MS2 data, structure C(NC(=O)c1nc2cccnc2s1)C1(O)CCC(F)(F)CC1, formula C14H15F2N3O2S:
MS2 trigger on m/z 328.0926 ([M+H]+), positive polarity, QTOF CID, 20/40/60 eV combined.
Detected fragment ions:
328.0932:999 137.0172:983 103.0293:377 111.0614:97 110.0051:47 91.0548:42 76.0179:42 139.0123:34 109.0457:31 127.0334:30 138.0158:20
CCS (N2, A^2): 181.6
